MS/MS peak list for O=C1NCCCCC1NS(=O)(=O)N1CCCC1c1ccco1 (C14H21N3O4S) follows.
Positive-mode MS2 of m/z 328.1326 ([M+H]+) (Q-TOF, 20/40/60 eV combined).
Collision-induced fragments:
| m/z | rel. int. |
|---|---|
| 138.093 | 100 |
| 191.050 | 46 |
| 121.066 | 38 |
| 103.055 | 22 |
| 84.082 | 14 |
| 93.071 | 13 |
| 91.055 | 10 |
| 95.050 | 9 |
| 77.040 | 9 |
| 111.093 | 9 |
| 163.055 | 7 |
| 129.103 | 6 |
